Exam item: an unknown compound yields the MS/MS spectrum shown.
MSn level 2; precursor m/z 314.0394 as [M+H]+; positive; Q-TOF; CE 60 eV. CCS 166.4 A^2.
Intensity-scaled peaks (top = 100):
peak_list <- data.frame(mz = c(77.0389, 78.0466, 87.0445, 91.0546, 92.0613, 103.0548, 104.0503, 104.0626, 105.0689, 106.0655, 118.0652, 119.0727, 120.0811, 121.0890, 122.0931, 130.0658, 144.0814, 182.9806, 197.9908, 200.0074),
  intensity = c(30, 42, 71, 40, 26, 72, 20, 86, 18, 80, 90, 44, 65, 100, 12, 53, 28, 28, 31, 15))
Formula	C13H16BrNO3
Smiles	Cc1cc(NC(=O)C2COCCO2)cc(C)c1Br
Name	N-(4-bromo-3,5-dimethylphenyl)-1,4-dioxane-2-carboxamide
